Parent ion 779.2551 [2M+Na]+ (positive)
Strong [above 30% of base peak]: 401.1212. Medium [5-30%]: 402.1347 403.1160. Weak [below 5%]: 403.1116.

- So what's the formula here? C18H20F2N4OS
- Instrument: Bruker timsTOF Pro 2
- CE: 20 eV
- Collision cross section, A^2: 245.3
